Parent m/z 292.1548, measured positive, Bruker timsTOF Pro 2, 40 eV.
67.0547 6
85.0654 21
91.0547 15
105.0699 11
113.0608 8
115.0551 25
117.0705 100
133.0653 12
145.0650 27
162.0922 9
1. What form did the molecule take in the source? [M+H]+
2. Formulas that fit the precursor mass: C16H21NO4 (+1.6 ppm), C11H22ClN5O2 (+4.5 ppm), C10H22N5O3P (+5.1 ppm), C14H26FNS2 (-5.3 ppm), C13H25NO4S (-10.0 ppm); 18 CHNOPSFCl formulas within 10 ppm
3. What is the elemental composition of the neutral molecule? C16H21NO4
4. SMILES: O=C(O)C(CNC(=O)C1CCCOC1)Cc1ccccc1
5. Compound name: 2-benzyl-3-[(oxan-3-yl)formamido]propanoic acid
